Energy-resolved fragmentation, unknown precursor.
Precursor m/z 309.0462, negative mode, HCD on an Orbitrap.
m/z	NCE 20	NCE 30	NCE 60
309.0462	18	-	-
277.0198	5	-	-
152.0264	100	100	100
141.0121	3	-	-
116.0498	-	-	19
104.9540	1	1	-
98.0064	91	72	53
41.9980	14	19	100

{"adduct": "[M-H]-", "formula": "C14H15ClN2O2S", "smiles": "COC(CNC(=O)Nc1cccs1)c1ccccc1Cl"}
